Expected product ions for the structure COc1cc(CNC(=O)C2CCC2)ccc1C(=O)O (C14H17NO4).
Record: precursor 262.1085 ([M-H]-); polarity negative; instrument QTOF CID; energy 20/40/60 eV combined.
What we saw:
<peaks>
218.1180|1000 C13H16NO2-
120.0458|185 C7H6NO-
98.0608|110 C5H8NO-
188.1074|100 C12H14NO-
190.0867|95 C11H12NO2-
203.0945|41 C12H13NO2-
</peaks>
CCS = 173.2
